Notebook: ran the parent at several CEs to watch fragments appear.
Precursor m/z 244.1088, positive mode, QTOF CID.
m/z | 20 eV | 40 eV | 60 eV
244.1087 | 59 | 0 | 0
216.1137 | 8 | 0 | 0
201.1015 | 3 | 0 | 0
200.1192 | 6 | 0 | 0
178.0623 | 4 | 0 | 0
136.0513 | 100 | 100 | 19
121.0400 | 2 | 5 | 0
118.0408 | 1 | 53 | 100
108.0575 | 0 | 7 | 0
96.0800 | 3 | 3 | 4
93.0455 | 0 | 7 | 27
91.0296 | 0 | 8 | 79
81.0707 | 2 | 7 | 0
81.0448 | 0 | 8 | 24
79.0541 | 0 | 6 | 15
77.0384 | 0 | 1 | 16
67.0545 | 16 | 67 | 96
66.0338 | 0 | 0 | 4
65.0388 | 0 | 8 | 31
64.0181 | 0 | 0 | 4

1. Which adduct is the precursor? [M+H]+
2. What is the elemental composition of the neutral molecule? C13H13N3O2
3. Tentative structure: O=c1[nH]cccc1-c1noc(CC2C=CCC2)n1
